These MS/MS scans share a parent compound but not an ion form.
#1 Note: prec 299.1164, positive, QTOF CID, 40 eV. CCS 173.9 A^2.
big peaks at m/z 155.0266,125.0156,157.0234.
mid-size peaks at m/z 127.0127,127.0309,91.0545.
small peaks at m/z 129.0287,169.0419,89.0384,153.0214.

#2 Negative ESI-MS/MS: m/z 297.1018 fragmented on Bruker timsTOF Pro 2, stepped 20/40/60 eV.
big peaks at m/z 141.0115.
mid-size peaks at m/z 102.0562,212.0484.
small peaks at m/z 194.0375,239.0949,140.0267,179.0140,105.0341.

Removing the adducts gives 298.1091 from 299.1164 as [M+H]+; 298.1091 from 297.1018 as [M-H]-.
1. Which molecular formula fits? C14H19ClN2O3
2. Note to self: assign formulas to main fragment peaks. from the [M+H]+ precursor, 155.0266 C8H8ClO+, 127.0309 C7H8Cl+, 125.0156 C7H6Cl+, 91.0545 C7H7+
3. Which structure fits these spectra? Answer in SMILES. CCNC(=O)C(C)NC(=O)COc1ccc(Cl)cc1C
